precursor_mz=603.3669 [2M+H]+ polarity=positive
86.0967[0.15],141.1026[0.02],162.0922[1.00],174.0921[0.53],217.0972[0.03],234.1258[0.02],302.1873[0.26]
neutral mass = 301.1790
formula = C17H23N3O2
fragments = 302.1873 C17H24N3O2+, 217.0972 C12H13N2O2+, 174.0921 C11H12NO+, 162.0922 C10H12NO+, 86.0967 C5H12N+
name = 3-cyclopentyl-1-{[4-(2-oxopyrrolidin-1-yl)phenyl]methyl}urea
smiles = O=C(NCc1ccc(N2CCCC2=O)cc1)NC1CCCC1
instrument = Bruker timsTOF Pro 2
collision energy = 40 eV
ccs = 241.1
